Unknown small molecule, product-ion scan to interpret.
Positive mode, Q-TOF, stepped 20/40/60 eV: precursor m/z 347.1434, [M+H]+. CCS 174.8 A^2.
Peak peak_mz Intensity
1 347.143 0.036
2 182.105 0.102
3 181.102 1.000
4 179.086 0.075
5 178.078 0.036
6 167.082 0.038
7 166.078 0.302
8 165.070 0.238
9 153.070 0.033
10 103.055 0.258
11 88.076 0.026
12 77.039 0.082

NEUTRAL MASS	346.1351
FORMULA	C18H22N2O3S
RDBE	9
GROUPS	sulfonamide, benzene ring, morpholine
SMILES	O=S(=O)(NCC(c1ccccc1)c1ccccc1)N1CCOCC1
